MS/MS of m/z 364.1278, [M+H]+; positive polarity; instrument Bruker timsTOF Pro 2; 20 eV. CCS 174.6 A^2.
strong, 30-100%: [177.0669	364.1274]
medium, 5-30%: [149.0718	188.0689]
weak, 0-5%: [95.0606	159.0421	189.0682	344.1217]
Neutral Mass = 363.1195
Candidate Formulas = C10H18ClF4N7O (+2.1 ppm), C18H16F3N3O2 (+2.9 ppm), C14H25Cl2F2NO3 (+7.1 ppm); 97 CHNOPSFCl formulas within 10 ppm
Formula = C18H16F3N3O2
Fragments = 344.1217 C18H16F2N3O2+; 188.0689 C9H9F3N+; 177.0669 C9H9N2O2+; 159.0421 C8H6F3+
Smiles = O=C(Nc1ccccn1)C1CC(=O)N(Cc2cccc(C(F)(F)F)c2)C1
